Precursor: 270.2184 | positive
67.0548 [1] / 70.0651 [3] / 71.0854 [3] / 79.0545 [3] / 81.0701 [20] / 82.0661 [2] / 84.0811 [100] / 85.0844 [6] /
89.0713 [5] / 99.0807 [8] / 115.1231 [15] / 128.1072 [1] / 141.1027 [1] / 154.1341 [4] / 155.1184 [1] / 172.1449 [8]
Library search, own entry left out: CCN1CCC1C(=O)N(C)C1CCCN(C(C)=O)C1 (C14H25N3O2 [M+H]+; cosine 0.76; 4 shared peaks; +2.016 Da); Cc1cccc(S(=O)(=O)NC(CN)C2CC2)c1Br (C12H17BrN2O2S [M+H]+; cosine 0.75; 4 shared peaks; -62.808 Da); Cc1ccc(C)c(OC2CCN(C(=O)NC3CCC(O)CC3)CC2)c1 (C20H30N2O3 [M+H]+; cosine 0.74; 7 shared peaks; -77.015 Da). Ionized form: [M+H]+. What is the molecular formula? C14H27N3O2. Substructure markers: 84.0811 = tetrahydropyridinium (piperidine type). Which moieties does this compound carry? amide, secondary amine, piperidine. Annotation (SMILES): CNC1CCN(C(=O)CNC(=O)CCC(C)C)CC1. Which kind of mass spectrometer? Bruker timsTOF Pro 2. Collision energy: 40 eV. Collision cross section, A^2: 165.7.
